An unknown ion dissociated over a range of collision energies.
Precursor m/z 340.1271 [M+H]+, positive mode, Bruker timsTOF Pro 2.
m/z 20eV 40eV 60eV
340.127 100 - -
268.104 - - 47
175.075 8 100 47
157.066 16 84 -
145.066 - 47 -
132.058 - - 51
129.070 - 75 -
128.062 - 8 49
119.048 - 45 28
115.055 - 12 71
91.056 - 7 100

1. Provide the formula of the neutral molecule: C16H16F3N3O2
2. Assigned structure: Cn1ncc(NC(=O)c2cccc(C3CCOC3)c2)c1C(F)(F)F
